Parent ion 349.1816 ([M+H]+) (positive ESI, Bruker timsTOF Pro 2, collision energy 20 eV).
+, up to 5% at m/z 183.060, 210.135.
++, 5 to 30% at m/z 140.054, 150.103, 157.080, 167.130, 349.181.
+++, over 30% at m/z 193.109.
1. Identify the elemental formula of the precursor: C16H25N6OS+
2. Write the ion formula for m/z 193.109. C9H13N4O+
3. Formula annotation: C16H24N6OS
4. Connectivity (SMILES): N(C(=O)NC1CCCn2nc(CC)nc21)C(CC)c1ncc(C)s1
